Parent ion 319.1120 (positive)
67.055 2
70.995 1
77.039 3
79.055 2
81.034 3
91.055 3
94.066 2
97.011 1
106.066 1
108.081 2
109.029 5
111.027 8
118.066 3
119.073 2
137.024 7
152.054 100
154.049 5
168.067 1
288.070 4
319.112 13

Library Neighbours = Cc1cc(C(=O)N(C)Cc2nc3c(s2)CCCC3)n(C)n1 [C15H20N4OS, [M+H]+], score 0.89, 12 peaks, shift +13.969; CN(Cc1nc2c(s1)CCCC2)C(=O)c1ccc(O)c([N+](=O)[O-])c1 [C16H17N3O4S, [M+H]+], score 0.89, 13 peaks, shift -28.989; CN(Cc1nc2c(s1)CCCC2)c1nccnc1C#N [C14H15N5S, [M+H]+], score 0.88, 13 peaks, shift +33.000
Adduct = [M+H]+
Formula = C16H18N2O3S
Fragments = 288.070 C15H14NO3S+, 154.049 C7H8NO3+, 152.054 C8H10NS+, 137.024 C7H5O3+, 109.029 C6H5O2+, 81.034 C5H5O+
Smiles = CN(Cc1nc2c(s1)CCCC2)C(=O)c1cc(O)cc(O)c1
Name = 3,5-dihydroxy-N-methyl-N-[(4,5,6,7-tetrahydro-1,3-benzothiazol-2-yl)methyl]benzamide
Instrument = Bruker timsTOF Pro 2
Collision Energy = 20/40/60 eV combined
Ccs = 178.8
